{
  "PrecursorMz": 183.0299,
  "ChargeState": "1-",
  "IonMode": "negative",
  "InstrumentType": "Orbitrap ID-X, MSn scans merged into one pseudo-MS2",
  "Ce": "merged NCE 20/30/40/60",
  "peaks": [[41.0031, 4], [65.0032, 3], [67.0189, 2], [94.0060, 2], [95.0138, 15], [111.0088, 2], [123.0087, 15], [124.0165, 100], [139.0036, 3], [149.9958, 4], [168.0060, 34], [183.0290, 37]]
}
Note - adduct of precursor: [M-H]-. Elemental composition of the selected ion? C8H7O5-. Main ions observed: 168.0060 C7H4O5-, 149.9958 C7H2O4-, 124.0165 C6H4O3-, 123.0087 C6H3O3-, 95.0138 C5H3O2-. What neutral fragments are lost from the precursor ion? CH3 (a methyl radical) to 168.0060. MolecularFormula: C8H8O5. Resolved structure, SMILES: c1cc(C(=O)O)c(O)c(O)c1OC. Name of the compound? 2,3-Dihydroxy-4-methoxybenzoic acid.
